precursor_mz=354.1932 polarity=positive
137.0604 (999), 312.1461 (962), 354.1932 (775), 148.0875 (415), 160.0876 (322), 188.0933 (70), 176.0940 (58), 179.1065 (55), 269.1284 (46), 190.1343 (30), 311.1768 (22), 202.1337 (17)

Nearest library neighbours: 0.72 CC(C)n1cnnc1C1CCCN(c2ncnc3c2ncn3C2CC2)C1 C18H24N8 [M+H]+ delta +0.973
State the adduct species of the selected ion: [M+H]+
Neutral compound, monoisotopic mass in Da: 353.1852
Formulas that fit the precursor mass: C13H29Cl2N7 (-0.6 ppm), C19H23N5O2 (+2.1 ppm), C14H21F2N9 (-8.1 ppm), C19H28FNO2S (+9.8 ppm); 34 CHNOPSFCl formulas within 10 ppm
Which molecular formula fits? C19H23N5O2
Composition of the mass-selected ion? C19H24N5O2+
Which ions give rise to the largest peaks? 312.1461 C16H18N5O2+, 188.0933 C9H10N5+, 179.1065 C11H15O2+, 176.0940 C8H10N5+, 137.0604 C8H9O2+
So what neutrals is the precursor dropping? C3H6 (propene) to 312.1461
Functional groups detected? methoxy; aniline nitrogen; benzene ring
2D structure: COc1cc(CNc2cccc(-n3nnnc3C)c2)ccc1OC(C)C
MS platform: Bruker timsTOF Pro 2
CE: 20 eV
CCS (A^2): 186.8
